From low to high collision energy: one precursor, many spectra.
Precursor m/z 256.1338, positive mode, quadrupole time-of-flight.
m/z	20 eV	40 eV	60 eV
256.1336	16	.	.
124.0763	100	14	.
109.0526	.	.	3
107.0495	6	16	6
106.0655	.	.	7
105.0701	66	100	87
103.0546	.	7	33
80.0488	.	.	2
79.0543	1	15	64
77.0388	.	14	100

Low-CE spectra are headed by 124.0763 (C7H10NO+); high-CE spectra are headed by 77.0388 (C6H5+).
ADDUCT	[M+H]+
FORMULA	C16H17NO2
SMILES	Cc1ccc(CC(=O)Nc2ccc(C)cc2O)cc1
NAME	N-(2-hydroxy-4-methylphenyl)-2-(4-methylphenyl)acetamide
